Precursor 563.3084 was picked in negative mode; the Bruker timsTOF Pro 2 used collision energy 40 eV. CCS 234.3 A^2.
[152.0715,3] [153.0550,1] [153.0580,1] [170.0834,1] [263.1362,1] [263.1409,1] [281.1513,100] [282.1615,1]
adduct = [2M-H]-
formula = C14H22N2O4
groups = carboxylic acid; amide; piperidine
smiles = NC(=O)C1CCCN(C(=O)C2CCCC(C(=O)O)C2)C1
